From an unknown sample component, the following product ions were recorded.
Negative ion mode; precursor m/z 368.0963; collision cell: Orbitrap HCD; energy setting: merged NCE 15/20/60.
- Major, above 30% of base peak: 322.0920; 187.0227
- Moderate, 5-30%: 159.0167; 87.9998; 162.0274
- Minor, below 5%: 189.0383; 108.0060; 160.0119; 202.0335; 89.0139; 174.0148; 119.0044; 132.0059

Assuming [M+HCOO]-, what neutral mass results? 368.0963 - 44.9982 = 323.0981 Da.
Accurate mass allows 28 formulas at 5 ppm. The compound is C14H12F3N5O (-4.0 ppm, 10 rings plus double bonds).
Interpretation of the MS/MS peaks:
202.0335 C6H3F3N5-, loss of C9H10O3
189.0383 C6H4F3N4-, loss of C9H9NO3
187.0227 C6H2F3N4-, loss of C9H11NO3
Structural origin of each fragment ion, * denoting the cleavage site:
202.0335 *Nc1ccc2nnc(C(F)(F)F)n2n1
189.0383 *c1ccc2nnc(C(F)(F)F)n2n1
187.0227 *c1ccc2nnc(C(F)(F)F)n2n1
The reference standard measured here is 1-phenyl-2-{[3-(trifluoromethyl)-[1,2,4]triazolo[4,3-b]pyridazin-6-yl]amino}ethan-1-ol, C14H12F3N5O, OC(CNc1ccc2nnc(C(F)(F)F)n2n1)c1ccccc1.
